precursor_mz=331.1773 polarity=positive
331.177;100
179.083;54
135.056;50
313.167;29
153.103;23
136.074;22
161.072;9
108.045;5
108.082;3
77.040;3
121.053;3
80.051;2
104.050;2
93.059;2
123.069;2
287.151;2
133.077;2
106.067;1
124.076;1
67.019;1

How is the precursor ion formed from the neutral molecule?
[M+H]+
Anyone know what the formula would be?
C17H22N4O3
double_bond_equivalents:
9
Putative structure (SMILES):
COc1ccc(CCNC(=O)c2n[nH]c3c2CC(C)OC3C)cn1
Instrument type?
Bruker timsTOF Pro 2
Energy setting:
20/40/60 eV combined
Collision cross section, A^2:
179.4
